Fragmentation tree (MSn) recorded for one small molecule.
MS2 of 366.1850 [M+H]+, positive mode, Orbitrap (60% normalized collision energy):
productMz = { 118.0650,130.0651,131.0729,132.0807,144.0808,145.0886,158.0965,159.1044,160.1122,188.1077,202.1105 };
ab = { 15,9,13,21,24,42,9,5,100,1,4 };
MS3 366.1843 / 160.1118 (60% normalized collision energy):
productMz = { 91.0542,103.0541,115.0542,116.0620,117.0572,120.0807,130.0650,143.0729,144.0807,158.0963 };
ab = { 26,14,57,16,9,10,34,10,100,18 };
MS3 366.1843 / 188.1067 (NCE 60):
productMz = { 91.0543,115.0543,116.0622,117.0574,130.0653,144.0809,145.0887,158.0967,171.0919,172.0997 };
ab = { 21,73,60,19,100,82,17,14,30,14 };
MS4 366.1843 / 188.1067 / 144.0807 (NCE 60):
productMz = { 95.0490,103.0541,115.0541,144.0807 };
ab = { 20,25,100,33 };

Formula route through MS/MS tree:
C18H28N3O3S+, minus C7H14N2O3S gives C11H14N+
C18H28N3O3S+, minus C6H14N2O2S gives C12H14NO+, minus C2H4O gives C10H10N+
1. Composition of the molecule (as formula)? C18H27N3O3S
2. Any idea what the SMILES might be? N(C)(C)c1ccc(C2(C(=O)NCCN3CCS(=O)(=O)CC3)CC2)cc1
